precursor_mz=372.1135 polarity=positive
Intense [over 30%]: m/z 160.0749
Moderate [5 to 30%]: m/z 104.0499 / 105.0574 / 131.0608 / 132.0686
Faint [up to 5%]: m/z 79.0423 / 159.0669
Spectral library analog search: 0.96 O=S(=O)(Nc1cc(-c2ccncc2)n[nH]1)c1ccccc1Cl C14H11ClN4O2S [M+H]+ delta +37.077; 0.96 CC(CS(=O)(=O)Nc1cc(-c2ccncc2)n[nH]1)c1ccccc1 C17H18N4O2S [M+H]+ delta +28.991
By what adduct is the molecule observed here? [M+H]+
Composition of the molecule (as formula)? C17H17N5O3S
For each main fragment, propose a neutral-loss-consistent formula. 105.0574 C7H7N+; 104.0499 C7H6N+
Identify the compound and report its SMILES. CCC(=O)Nc1ccc(S(=O)(=O)Nc2cc(-c3ccncc3)n[nH]2)cc1
Which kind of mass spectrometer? Bruker timsTOF Pro 2
CE: 40 eV
CCS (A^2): 189.2
